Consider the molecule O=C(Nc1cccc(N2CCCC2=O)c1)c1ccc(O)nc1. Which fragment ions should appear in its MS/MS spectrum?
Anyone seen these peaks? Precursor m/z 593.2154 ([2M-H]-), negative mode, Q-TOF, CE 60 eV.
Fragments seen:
over 30%: [94.0304 [C5H4NO-]; 296.1042 [C16H14N3O3-]]
5 to 30%: [175.0883 [C10H11N2O-]; 201.0676 [C11H9N2O2-]]
up to 5%: [133.0767 [C8H9N2-]; 173.0705 [C10H9N2O-]]
Ion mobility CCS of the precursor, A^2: 242.7
